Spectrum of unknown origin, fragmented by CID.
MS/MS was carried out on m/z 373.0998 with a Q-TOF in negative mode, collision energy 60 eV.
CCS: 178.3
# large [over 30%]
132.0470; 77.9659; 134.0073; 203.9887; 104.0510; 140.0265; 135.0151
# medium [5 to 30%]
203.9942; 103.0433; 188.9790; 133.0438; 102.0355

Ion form [M-H]-; neutral M computed as 373.0998 + 1.0073 = 374.1071.
Note: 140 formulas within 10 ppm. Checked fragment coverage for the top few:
C13H17F2N6O3P +0.8 ppm, 100%
C16H23ClN2O4S +1.0 ppm, 100%
C15H23N2O5PS +1.5 ppm, 100%
While C16H23ClN2O4S and C13H17F2N6O3P explain an equal share of the peaks, the assignment goes to C16H23ClN2O4S (+1.0 ppm, RDBE 6).
Which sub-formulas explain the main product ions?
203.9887 C7H7ClNO2S-, loss of C9H15NO2
188.9790 C7H6ClO2S-, loss of C9H16N2O2
135.0151 C7H5NS-, loss of C9H17ClNO4
134.0073 C7H4NS-, loss of C9H18ClNO4
77.9659 NO2S-, loss of C16H22ClNO2
Verdict: CCN(CC(=O)O)C1CCN(S(=O)(=O)c2cccc(C)c2Cl)CC1 (formula C16H23ClN2O4S).
